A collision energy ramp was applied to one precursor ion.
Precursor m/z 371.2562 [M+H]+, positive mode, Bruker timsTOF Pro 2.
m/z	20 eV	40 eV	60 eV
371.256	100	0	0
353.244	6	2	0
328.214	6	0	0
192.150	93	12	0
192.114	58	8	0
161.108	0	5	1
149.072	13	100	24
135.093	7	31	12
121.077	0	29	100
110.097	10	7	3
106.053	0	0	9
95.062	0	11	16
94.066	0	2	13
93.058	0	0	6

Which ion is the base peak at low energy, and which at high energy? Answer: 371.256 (C20H31N6O+) and 121.077 (C7H9N2+), respectively.
1. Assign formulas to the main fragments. 192.150 C11H18N3+, 192.114 C10H14N3O+, 149.072 C8H9N2O+, 135.093 C8H11N2+, 121.077 C7H9N2+, 95.062 C5H7N2+, 94.066 C6H8N+
2. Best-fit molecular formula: C20H30N6O
3. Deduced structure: CN(CC1CCCN(C)C1c1cnn(C)c1)C(=O)c1ccc(N(C)C)cn1
